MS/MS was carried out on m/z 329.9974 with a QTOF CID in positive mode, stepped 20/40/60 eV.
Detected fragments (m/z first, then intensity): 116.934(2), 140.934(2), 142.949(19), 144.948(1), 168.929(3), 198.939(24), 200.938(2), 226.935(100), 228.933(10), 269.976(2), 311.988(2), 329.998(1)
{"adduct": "[M+H]+", "formula": "C12H12BrNO5", "smiles": "CC(CC(=O)O)NC(=O)c1cc2c(cc1Br)OCO2", "name": "3-[(6-bromo-1,3-dioxaindan-5-yl)formamido]butanoic acid"}
